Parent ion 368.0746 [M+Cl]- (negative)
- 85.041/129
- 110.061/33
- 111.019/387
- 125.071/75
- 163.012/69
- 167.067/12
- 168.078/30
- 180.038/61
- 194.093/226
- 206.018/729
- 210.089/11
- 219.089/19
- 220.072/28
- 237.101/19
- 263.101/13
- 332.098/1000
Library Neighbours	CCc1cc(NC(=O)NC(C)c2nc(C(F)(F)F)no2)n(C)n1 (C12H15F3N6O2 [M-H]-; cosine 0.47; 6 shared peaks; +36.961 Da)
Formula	C12H14F3N5O3
Smiles	CC(C)c1cc(NC(=O)NC(C)c2nc(C(F)(F)F)no2)no1
Name	3-[5-(propan-2-yl)-1,2-oxazol-3-yl]-1-{1-[3-(trifluoromethyl)-1,2,4-oxadiazol-5-yl]ethyl}urea
Instrument	Bruker timsTOF Pro 2
Collision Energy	20/40/60 eV combined
Ccs	188.2
